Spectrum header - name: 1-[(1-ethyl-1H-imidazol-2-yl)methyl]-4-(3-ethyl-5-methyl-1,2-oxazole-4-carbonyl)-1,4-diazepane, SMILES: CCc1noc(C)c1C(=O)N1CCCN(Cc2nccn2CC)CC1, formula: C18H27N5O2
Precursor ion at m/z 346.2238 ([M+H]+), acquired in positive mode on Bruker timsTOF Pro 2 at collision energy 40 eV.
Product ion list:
      M/Z Rel. Int. Annotation
 109.0765      1.00   C6H9N2+
 207.1138      0.30 C11H15N2O2+
  81.0448      0.15   C4H5N2+
 138.0557      0.11  C7H8NO2+
 179.0825      0.06 C9H11N2O2+
  96.0444      0.06   C5H6NO+
 250.1555      0.03 C13H20N3O2+
 195.1136      0.02 C10H15N2O2+
